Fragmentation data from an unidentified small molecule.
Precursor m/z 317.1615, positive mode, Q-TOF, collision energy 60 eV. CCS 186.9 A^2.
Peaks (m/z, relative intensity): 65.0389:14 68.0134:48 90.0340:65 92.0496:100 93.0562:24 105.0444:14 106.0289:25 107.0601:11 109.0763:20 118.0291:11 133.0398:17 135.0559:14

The [M+H]+ assignment implies a neutral mass of 317.1615 - 1.0073 = 316.1542 Da.
Against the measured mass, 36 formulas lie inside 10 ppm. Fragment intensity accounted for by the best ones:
C9H20N10OS 0.0 ppm, 100%
C16H20N4O3 +2.2 ppm, 100%
C10H21N8O2P +5.4 ppm, 100%
Candidate C16H20N4O3 preferred (+2.2 ppm, RDBE 9); candidates such as C9H20N10OS achieve the same coverage only with more heteroatom kinds.
Assign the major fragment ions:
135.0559 C7H7N2O+, loss of C9H14N2O2
133.0398 C7H5N2O+, loss of C9H16N2O2
109.0763 C6H9N2+, loss of C10H12N2O3
106.0289 C6H4NO+, loss of C10H17N3O2
92.0496 C6H6N+, loss of C10H15N3O3
90.0340 C6H4N+, loss of C10H17N3O3
68.0134 C3H2NO+, loss of C13H19N3O2
Structural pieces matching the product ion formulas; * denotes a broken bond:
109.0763 *Nc1cccc(N*)c1
68.0134 *c1cc(*)on1
ID: CCC(C)c1cc(C(=O)Nc2cccc(NC(=O)NC)c2)on1  FORMULA: C16H20N4O3
